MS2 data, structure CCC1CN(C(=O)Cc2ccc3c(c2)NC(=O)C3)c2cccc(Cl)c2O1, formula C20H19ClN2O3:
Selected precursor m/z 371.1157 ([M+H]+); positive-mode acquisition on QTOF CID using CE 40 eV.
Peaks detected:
Small peaks (below 5%) at m/z 144.0215 118.0661 91.0551.
Mid-size peaks (5-30%) at m/z 198.0688 163.0997 156.0219.
Big peaks (above 30% of base peak) at m/z 146.0607.
CCS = 192.6
